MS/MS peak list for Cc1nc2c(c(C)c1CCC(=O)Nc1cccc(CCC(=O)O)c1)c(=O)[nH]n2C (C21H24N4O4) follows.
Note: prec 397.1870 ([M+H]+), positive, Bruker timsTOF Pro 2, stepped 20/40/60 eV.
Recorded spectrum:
190.098 (1.00) [C10H12N3O+]
397.187 (0.92) [C21H25N4O4+]
232.109 (0.11) [C12H14N3O2+]
379.177 (0.09) [C21H23N4O3+]
175.075 (0.04) [C11H11O2+]
148.077 (0.04) [C9H10NO+]
161.085 (0.04)
217.085 (0.02)
146.061 (0.02) [C9H8NO+]
176.083 (0.02) [C9H10N3O+]
120.082 (0.02) [C8H10N+]
Collision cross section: 182.6
